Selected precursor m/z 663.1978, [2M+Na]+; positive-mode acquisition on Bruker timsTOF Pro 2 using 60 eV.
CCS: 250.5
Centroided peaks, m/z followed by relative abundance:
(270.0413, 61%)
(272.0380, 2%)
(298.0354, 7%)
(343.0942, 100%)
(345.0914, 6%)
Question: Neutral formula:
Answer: C15H17ClN4O2
Question: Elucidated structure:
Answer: CC(NC(=O)c1ccn(-c2cccc(Cl)c2)n1)C(=O)N(C)C
